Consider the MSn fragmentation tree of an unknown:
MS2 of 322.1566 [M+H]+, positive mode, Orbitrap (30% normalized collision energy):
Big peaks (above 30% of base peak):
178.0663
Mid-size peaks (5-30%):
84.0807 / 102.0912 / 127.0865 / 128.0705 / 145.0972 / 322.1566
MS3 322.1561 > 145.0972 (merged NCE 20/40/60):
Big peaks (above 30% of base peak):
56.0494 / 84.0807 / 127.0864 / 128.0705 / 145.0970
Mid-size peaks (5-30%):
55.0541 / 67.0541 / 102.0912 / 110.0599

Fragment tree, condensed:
C16H21FN3O3+ -(C10H8FNO)-> C6H13N2O2+
Formula: C16H20FN3O3
Smiles: O=C(NC1CC(=O)N(c2cccc(F)c2)C1)N1CCC(O)CC1
